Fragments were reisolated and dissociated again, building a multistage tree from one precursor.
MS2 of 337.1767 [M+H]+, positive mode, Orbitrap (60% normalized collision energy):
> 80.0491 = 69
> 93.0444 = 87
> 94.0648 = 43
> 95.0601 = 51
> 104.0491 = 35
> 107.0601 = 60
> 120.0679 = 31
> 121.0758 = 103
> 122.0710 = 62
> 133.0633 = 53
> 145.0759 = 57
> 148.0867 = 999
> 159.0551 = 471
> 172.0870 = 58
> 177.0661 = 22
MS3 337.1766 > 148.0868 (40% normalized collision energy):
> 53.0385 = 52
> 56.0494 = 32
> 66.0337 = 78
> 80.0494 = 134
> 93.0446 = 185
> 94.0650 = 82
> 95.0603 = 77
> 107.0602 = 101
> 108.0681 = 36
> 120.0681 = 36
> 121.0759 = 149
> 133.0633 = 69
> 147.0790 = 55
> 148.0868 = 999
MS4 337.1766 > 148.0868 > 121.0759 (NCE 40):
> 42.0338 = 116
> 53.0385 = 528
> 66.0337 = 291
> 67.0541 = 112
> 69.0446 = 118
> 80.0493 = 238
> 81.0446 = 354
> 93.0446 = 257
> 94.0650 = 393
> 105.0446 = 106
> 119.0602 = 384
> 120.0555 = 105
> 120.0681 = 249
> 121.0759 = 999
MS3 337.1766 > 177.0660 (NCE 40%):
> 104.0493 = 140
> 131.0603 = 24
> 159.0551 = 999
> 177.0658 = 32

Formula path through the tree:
C18H21N6O+ -(C10H11N3O)-> C8H10N3+ -(CHN)-> C7H9N2+
- Assigned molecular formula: C18H20N6O
- Molecular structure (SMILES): Cc1ccc(N2CC(N(C)C(=O)c3nn(C)c4ccccc34)C2)nn1
